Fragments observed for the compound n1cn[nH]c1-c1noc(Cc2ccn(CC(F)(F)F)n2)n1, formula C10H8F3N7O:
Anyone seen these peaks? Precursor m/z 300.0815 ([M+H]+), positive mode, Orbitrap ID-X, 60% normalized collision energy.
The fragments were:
181.0585 ... 100 | 163.0479 ... 65 "C6H6F3N2+" | 110.0462 ... 40 "C3H4N5+" | 110.0213 ... 29 | 94.0526 ... 22
68.0243 ... 8 "C2H2N3+" | 81.0447 ... 6 "C4H5N2+" | 93.0448 ... 5 "C5H5N2+" | 111.0302 ... 4 | 123.0290 ... 2
116.0307 ... 2 "C5H4F2N+" | 54.0339 ... 2
